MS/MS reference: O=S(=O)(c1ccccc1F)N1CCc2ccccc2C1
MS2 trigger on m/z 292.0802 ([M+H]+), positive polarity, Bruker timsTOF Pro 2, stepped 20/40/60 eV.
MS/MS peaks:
75.023	26
95.029	94
103.054	25
104.062	46
105.070	126
115.055	31
117.058	108
130.066	34
132.081	1000
158.992	37
292.080	171
